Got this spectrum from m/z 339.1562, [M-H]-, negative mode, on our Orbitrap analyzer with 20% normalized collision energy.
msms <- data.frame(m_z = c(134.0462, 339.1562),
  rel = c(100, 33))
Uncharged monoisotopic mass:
340.1648
Based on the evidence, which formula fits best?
C17H20N6O2
Chemotaxonomic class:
Organic acids and derivatives / Carboxylic acids and derivatives
Please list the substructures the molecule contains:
amide; alcohol; benzene ring; imidazole; pyrimidine
Resolved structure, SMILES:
[nH]1cnc2ncnc(NCCC(=O)NC(CO)Cc3ccccc3)c12
Title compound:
N-(1-hydroxy-3-phenylpropan-2-yl)-3-(9H-purin-6-ylamino)propanamide
